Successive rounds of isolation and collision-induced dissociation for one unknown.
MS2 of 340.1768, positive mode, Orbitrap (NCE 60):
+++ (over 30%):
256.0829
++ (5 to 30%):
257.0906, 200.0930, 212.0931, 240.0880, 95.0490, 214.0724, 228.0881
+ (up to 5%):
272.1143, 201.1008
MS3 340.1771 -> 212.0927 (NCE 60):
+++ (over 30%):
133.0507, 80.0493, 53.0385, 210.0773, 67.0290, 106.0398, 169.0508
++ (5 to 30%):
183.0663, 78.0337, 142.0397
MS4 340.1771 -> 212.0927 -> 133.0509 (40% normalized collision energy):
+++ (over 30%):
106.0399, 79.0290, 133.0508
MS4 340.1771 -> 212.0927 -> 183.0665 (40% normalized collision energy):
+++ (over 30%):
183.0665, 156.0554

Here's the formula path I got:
C18H22N5O2+ -(C7H12O2)-> C11H10N5+ -(C5H5N)-> C6H5N4+
C18H22N5O2+ -(C7H12O2)-> C11H10N5+ -(CH3N)-> C10H7N4+
The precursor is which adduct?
[M+H]+
MolecularFormula:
C18H21N5O2
What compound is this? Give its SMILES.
COc1ccc(Nc2ncnc3c2ncn3C)cc1OC1CCCC1
Can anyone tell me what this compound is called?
N-[3-(cyclopentyloxy)-4-methoxyphenyl]-9-methyl-9H-purin-6-amine
